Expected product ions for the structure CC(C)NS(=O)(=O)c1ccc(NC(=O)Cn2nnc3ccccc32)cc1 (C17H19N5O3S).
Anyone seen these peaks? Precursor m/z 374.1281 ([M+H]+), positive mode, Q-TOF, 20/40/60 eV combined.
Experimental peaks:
{104.0498, 90} (C7H6N+);{105.0576, 71} (C7H7N+);{120.0446, 60} (C7H6NO+)
{132.0455, 53} (C8H6NO+);{133.0526, 94};{134.0601, 70} (C8H8NO+)
{185.0385, 50};{195.0921, 55};{315.0553, 52} (C14H11N4O3S+)
{318.1277, 59};{346.1224, 100};{374.1286, 45} (C17H20N5O3S+)
